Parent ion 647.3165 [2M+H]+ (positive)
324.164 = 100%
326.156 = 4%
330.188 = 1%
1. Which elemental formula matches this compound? C17H25NO3S
2. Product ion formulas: 324.164 C17H26NO3S+
3. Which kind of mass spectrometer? Bruker timsTOF Pro 2
4. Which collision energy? 20 eV
5. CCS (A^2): 251.2
